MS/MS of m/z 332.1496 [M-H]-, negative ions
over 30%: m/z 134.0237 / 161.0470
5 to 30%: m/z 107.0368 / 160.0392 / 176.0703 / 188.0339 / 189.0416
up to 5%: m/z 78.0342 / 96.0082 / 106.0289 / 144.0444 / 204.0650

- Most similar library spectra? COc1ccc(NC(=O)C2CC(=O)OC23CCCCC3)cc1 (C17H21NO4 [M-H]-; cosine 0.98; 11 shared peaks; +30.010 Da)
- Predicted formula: C18H23NO5
- For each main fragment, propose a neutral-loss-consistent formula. 189.0416 C10H7NO3-, 134.0237 C7H4NO2-, 107.0368 C6H5NO-
- What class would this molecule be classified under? Benzene and substituted derivatives / Anilides
- Which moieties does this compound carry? lactone, amide, methoxy, benzene ring
- Structure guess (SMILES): COc1ccc(NC(=O)C2CC(=O)OC23CCOC(C)(C)C3)cc1
- Assigned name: N-(4-methoxyphenyl)-7,7-dimethyl-2-oxo-1,8-dioxaspiro[4.5]decane-4-carboxamide
- Instrument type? Orbitrap ID-X
- Energy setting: 60% (normalized)
